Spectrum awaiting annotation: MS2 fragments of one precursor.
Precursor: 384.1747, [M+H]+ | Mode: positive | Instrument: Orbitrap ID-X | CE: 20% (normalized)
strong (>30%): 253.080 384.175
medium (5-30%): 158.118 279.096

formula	C21H25N3O2S
smiles	OCCOCCN1CCN(C2=Nc3ccccc3Sc3ccccc32)CC1
name	quetiapine
